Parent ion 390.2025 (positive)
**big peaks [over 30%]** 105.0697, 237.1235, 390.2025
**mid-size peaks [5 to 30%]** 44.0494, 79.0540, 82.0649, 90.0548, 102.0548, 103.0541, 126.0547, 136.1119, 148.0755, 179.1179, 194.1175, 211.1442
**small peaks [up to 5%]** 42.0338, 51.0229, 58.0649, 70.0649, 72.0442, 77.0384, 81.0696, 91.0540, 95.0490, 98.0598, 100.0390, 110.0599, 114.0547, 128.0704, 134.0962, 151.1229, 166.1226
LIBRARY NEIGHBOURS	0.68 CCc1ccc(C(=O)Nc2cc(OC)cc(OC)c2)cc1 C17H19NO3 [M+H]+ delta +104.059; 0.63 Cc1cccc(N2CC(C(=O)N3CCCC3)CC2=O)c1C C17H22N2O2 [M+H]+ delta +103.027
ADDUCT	[M+H]+
FORMULA	C20H27N3O5
FRAGMENTS	237.1235 C12H17N2O3+; 105.0697 C8H9+; 102.0548 C4H8NO2+
SMILES	COc1cccc(NC(=O)N2C3CCC2CC2(C3)CN(C)C(=O)CO2)c1OC
NAME	N-(2,3-dimethoxyphenyl)-4'-methyl-5'-oxo-8-azaspiro[bicyclo[3.2.1]octane-3,2'-morpholine]-8-carboxamide
INSTRUMENT	Orbitrap ID-X, MSn scans merged into one pseudo-MS2
COLLISION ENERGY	merged NCE 20/30/40/60
